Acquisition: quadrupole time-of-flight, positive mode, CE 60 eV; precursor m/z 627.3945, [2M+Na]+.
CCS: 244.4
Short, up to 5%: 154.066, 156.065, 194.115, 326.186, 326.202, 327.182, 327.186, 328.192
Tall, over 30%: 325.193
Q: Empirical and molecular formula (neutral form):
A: C15H30N2O2S
Q: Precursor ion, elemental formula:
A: C30H60N4NaO4S2+
Q: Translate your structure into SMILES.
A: CCOC(CCNC(=O)N1CCSCCC1C)C(C)C
